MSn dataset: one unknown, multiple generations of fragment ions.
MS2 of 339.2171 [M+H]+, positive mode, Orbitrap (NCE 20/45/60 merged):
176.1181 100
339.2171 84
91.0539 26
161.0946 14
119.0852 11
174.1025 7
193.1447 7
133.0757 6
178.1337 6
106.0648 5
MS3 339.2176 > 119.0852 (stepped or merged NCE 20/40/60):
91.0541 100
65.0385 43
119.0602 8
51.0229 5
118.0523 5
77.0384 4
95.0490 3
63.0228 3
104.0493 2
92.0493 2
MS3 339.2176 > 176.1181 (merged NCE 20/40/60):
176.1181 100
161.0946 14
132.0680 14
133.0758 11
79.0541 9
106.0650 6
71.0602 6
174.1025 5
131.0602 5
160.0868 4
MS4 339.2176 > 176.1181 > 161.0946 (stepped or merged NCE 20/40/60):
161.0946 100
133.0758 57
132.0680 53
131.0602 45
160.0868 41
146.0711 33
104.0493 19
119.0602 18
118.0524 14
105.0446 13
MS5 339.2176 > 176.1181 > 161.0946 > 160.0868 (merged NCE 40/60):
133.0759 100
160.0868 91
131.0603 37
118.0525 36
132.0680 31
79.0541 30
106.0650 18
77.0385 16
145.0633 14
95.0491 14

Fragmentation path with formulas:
C20H27N4O+ -(C11H16N4O)-> C9H11+
C20H27N4O+ -(C10H13NO)-> C10H14N3+ -(CH3)-> C9H11N3+ -(H)-> C9H10N3+
1. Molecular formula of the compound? C20H26N4O
2. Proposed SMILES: CCC(C(=O)NC1CCc2nc(N(C)C)ncc2C1)c1ccccc1
